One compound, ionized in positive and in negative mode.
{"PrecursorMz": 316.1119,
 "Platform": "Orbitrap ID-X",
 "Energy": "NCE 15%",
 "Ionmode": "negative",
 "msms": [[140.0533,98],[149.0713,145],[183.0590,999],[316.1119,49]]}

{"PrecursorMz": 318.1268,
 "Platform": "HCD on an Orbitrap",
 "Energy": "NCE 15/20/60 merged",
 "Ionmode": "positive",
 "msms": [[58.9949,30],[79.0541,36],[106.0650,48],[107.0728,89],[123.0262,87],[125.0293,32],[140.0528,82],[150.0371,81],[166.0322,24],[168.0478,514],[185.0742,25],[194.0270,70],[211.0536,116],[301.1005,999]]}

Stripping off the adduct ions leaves 317.1192 from 316.1119 as [M-H]-; 317.1195 from 318.1268 as [M+H]+.
Question: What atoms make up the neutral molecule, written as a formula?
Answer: C16H19N3O2S
Question: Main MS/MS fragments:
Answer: from the [M+H]+ precursor, 301.1005 C16H17N2O2S+; 211.0536 C9H11N2O2S+; 168.0478 C8H10NOS+; 123.0262 C7H7S+; 107.0728 C7H9N+
Question: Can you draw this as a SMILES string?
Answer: CCc1c(C)sc(NC(=O)Nc2ccc(C)cc2)c1C(N)=O
